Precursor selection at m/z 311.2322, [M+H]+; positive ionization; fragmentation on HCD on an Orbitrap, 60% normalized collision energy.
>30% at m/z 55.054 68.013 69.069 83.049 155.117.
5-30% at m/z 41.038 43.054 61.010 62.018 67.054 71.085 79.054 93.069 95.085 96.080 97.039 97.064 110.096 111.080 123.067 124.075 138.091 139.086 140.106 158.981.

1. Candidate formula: C17H30N2O3
2. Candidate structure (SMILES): C(CCCC)C(O)CCC(=O)NNC1=CC(=O)CC(C)(C)C1
3. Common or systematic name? N'-(5,5-dimethyl-3-oxocyclohex-1-en-1-yl)-4-hydroxynonanehydrazide
